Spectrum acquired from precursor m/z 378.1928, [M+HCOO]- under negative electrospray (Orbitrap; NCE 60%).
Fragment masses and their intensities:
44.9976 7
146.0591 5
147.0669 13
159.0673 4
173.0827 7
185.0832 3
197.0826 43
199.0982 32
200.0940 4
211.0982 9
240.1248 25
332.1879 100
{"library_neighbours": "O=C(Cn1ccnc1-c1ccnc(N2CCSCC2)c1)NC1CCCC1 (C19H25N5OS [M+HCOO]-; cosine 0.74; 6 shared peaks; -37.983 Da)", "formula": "C20H23N5", "precursor_ion": "C21H24N5O2-", "fragments": "332.1879 C20H22N5-; 199.0982 C11H11N4-; 197.0826 C11H9N4-", "groups": "tertiary amine, benzene ring, pyrrolidine, pyrimidine", "smiles": "Cc1cc2ncnc(N3CC4CN(Cc5ccccc5)CC4C3)c2[nH]1"}
